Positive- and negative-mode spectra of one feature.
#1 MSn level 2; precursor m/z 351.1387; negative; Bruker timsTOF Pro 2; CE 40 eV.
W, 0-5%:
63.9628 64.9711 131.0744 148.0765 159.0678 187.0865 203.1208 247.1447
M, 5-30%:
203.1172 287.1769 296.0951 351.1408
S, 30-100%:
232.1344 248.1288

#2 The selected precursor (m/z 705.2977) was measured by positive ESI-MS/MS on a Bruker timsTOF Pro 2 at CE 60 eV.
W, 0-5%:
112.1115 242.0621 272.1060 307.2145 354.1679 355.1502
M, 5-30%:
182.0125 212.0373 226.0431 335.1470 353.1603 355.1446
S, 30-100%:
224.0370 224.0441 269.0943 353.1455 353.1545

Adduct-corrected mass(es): 352.1460 from 351.1387 as [M-H]-, 352.1452 from 705.2977 as [2M+H]+.
Question: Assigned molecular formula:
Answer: C17H24N2O4S
Question: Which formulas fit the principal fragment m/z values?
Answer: from the [M-H]- precursor, 296.0951 C14H18NO4S-; 232.1344 C14H18NO2-; 131.0744 C9H9N-; 64.9711 HO2S-
Question: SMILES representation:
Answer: CCN(CC1CCCO1)C(=O)c1ccc(S(=O)(=O)NC2CC2)cc1
